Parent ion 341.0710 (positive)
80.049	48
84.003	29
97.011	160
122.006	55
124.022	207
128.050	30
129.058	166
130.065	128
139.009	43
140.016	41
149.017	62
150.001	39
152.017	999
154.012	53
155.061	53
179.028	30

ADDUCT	[M+H]+
NEUTRAL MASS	340.0630
CANDIDATE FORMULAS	C13H19ClFO5P (-1.6 ppm), C16H12N4O3S (+2.1 ppm), C8H16F4N4O2S2 (-4.0 ppm), C10H17ClN4O5S (+8.5 ppm); 118 CHNOPSFCl formulas within 10 ppm
FORMULA	C16H12N4O3S
FRAGMENTS	179.028 C8H7N2OS+, 150.001 C7H4NOS+, 149.017 C7H5N2S+, 130.065 C9H8N+, 129.058 C9H7N+
GROUPS	nitro; benzene ring; indole; thiophene; pyrimidine
SMILES	Cc1cc2c(=O)[nH]c(Cc3c[nH]c4ccc([N+](=O)[O-])cc34)nc2s1
INSTRUMENT	Bruker timsTOF Pro 2
COLLISION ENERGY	60 eV
CCS	178.7
